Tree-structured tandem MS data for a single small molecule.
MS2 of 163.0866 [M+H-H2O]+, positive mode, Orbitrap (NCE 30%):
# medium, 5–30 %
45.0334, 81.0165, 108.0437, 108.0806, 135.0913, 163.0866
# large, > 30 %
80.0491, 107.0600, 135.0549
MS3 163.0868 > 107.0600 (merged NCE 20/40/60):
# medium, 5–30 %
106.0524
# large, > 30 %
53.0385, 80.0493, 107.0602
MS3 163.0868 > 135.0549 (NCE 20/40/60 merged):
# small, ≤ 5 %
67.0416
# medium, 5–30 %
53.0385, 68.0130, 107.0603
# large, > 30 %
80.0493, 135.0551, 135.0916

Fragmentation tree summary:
C9H11N2O+ -(C3H4O)-> C6H7N2+
C9H11N2O+ -(C2H4)-> C7H7N2O+
Chemical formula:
C9H12N2O2
Canonical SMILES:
CCn1cc(C(=O)O)c(C2CC2)n1
